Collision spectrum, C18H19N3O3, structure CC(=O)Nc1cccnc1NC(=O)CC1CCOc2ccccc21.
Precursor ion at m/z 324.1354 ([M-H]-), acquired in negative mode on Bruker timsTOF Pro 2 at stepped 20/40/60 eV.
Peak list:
High, 30-100%: 108.057 [C5H6N3-], 150.067 [C7H8N3O-], 324.136 [C18H18N3O3-], 282.125 [C16H16N3O2-]. Mid, 5-30%: 147.081 [C10H11O-]. Low, 0-5%: 173.061 [C11H9O2-], 132.057 [C7H6N3-].
CCS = 180.4
